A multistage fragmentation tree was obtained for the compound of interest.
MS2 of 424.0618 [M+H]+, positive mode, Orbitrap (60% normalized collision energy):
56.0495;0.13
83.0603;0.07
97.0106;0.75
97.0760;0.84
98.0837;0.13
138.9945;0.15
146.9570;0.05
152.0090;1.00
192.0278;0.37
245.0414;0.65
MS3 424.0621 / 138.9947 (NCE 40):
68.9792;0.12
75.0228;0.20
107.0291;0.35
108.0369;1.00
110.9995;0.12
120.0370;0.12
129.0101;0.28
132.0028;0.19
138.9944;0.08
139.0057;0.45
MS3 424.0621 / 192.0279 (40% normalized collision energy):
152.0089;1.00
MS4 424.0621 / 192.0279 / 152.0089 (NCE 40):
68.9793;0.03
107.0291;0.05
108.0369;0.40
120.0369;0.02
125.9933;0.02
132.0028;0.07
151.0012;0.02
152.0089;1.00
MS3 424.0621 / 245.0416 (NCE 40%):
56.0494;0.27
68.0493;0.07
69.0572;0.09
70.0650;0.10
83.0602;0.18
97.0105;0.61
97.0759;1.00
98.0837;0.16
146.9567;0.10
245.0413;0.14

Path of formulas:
C18H19FN3O2S3+, minus C8H12N2O2S2 gives C10H7FNS+, minus C2H2N gives C8H5FS+
- Formula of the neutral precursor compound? C18H18FN3O2S3
- Assigned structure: N1(Cc2nc(-c3ccc(F)cc3)cs2)CCN(S(=O)(=O)c2cccs2)CC1
